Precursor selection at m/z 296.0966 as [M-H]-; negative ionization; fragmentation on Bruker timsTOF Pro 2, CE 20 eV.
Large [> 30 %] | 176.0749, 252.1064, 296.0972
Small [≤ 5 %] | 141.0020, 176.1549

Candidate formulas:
C13H17FN3O2P (-1.2 ppm), C14H19NO4S (+1.3 ppm), C14H17ClFN3O (-1.8 ppm), C9H17ClF5N3 (+2.6 ppm); 32 CHNOPSFCl formulas within 10 ppm
Anyone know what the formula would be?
C14H19NO4S
Annotated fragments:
252.1064 C13H18NO2S-, 176.0749 C7H14NO2S-
Neutral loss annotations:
CO2 (carbon dioxide) to 252.1064
What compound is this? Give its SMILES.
C1C(C)CN(S(=O)(=O)c2cccc(C(=O)O)c2)CC1C
